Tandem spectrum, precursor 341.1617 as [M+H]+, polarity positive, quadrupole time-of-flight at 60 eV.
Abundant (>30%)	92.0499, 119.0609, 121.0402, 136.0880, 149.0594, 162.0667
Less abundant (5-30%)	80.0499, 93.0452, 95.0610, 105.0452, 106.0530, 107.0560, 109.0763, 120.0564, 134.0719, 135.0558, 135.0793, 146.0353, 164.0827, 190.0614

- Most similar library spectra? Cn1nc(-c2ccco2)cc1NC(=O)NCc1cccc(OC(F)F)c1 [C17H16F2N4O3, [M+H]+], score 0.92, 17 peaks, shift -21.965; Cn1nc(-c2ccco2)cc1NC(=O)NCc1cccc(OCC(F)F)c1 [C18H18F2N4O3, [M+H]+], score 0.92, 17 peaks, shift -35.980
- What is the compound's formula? C18H20N4O3
- Proposed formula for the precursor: C18H21N4O3+
- Assigned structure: CCOc1cccc(CNC(=O)Nc2cc(-c3ccco3)nn2C)c1
